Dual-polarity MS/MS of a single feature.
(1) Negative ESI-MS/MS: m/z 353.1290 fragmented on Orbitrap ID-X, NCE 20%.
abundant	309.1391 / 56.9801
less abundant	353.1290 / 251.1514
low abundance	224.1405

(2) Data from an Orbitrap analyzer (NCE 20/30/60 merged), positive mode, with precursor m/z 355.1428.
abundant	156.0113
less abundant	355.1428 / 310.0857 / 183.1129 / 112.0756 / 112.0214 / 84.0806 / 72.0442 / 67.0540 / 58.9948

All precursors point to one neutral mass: 354.1363 from 353.1290 as [M-H]-; 354.1355 from 355.1428 as [M+H]+.
1. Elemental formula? C15H22N4O4S
2. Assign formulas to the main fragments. from the [M-H]- precursor, 309.1391 C14H21N4O2S-
3. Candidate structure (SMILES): CC(NC(=O)C1CCN(C(=O)N(C)C)CC1)c1ncc(C(=O)O)s1
